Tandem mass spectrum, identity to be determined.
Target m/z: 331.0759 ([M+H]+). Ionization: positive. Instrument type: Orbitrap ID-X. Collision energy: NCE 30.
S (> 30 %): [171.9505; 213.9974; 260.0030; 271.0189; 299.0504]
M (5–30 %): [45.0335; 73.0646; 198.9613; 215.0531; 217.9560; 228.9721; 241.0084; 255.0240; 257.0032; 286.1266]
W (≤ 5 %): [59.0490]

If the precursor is [M+H]+, then M = 331.0759 - 1.0073 = 330.0686 Da.
Allowing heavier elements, C12H19BrN4O2 fits at -1.6 ppm (RDBE 5).
Assign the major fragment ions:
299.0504 C11H16BrN4O+, loss of methanol (CH4O)
271.0189 C9H12BrN4O+, loss of C3H8O
260.0030 C8H11BrN3O2+, loss of C4H9N
257.0032 C8H10BrN4O+, loss of C4H10O
241.0084 C8H10BrN4+, loss of C4H10O2
228.9721 C6H6BrN4O+, loss of C6H14O
213.9974 C7H9BrN3+, loss of C5H11NO2
171.9505 C4H3BrN3+, loss of C8H17NO2
73.0646 C4H9O+, loss of C8H11BrN4O
ID: COCCCNC(=O)c1nc(NC(C)C)ncc1Br  FORMULA: C12H19BrN4O2
